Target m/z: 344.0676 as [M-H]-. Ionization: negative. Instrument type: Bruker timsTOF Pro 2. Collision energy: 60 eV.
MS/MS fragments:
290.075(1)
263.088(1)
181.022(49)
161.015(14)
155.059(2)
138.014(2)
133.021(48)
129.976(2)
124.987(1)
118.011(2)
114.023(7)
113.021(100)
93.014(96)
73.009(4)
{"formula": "C17H13F2N3OS", "smiles": "Cc1ccc(-c2nnc(NC(=O)c3ccc(F)cc3F)s2)c(C)c1"}
